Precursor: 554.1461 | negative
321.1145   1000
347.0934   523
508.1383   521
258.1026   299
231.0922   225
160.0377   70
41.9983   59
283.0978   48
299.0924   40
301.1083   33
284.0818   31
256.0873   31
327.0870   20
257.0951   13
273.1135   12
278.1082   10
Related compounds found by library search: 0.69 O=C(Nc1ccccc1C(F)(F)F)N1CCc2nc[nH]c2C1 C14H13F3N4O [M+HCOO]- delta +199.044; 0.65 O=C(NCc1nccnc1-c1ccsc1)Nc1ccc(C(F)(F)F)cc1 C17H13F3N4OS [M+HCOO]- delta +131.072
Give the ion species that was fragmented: [M+HCOO]-
Top-ranked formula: C26H19F4N5O2
Main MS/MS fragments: 508.1383 C26H18F4N5O2-; 256.0873 C17H10N3-; 231.0922 C16H11N2-; 160.0377 C7H5F3N-; 41.9983 CNO-
Can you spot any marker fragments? 41.9983 = cyanate
Assigned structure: Cc1cnc(-c2ccc(-c3ccc(NC(=O)Nc4cccc(C(F)(F)F)c4)cc3F)c3c2C(=O)NC3)[nH]1
Instrument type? Orbitrap ID-X, MSn scans merged into one pseudo-MS2
CE: merged NCE 15/20/40/60
